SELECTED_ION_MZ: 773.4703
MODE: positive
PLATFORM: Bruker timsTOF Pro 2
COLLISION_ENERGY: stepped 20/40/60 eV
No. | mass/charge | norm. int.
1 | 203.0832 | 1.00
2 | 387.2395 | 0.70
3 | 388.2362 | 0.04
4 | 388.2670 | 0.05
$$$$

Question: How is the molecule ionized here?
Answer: [2M+H]+
Question: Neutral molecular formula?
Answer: C21H30N4O3
Question: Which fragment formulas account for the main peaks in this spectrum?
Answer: 387.2395 C21H31N4O3+
